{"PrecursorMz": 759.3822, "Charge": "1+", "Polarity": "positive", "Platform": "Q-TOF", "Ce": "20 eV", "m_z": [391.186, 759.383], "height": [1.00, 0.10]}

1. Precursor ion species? [2M+Na]+
2. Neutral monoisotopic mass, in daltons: 368.1961
3. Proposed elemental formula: C19H24N6O2
4. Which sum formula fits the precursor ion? C38H48N12NaO4+
5. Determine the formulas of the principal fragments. 391.186 C19H24N6NaO2+
